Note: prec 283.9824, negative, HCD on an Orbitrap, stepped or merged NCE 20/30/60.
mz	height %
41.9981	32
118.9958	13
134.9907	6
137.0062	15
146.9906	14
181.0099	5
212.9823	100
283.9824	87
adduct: [M-H]-
neutral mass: 284.9907
formula: C11H5F2NO4S
fragments: 212.9823 C9H3F2O2S-, 181.0099 C9H3F2O2-, 146.9906 C8H3OS-, 134.9907 C7H3OS-, 118.9958 C7H3S-, 41.9981 CNO-
rdbe: 9
class: Organoheterocyclic compounds > Benzodioxoles
smiles: O=C1NC(=O)C(=Cc2ccc3c(c2)OC(F)(F)O3)S1
